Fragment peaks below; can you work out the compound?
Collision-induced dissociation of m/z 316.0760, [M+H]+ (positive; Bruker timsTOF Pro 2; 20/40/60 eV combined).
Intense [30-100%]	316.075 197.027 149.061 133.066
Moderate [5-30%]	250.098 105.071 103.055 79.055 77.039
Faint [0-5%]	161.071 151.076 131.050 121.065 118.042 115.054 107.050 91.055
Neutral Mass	315.0678
Precursor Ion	C15H14N3O3S+
Fragments	197.027 C9H9O3S+; 133.066 C9H9O+; 105.071 C8H9+; 103.055 C8H7+; 77.039 C6H5+
Diagnostic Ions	91.055 = benzyl/tropylium, 77.039 = phenyl
Formula	C15H13N3O3S
Rdbe	11
Groups	aniline nitrogen; nitrile; sulfonamide; benzene ring; pyridine
Smiles	CC1Cc2cc(S(=O)(=O)Nc3ccc(C#N)cn3)ccc2O1
